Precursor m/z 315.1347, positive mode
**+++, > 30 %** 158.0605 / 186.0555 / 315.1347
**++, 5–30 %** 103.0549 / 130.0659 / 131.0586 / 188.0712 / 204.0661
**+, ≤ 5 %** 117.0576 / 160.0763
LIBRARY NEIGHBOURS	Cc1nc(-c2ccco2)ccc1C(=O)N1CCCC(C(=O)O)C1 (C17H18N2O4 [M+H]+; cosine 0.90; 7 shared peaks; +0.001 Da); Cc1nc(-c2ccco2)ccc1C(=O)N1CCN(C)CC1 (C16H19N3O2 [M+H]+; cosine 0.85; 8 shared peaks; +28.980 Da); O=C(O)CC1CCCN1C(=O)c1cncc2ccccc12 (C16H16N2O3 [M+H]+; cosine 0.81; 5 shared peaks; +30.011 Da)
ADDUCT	[M+H]+
NEUTRAL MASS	314.1267
FORMULA	C17H18N2O4
FRAGMENTS	204.0661 C11H10NO3+; 188.0712 C11H10NO2+; 186.0555 C11H8NO2+; 158.0605 C10H8NO+; 130.0659 C9H8N+
GROUPS	carboxylic acid; amide; pyridine; piperidine; furan
SMILES	Cc1nc(-c2ccco2)ccc1C(=O)N1CCCCC1C(=O)O
INSTRUMENT	Bruker timsTOF Pro 2
COLLISION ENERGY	20/40/60 eV combined
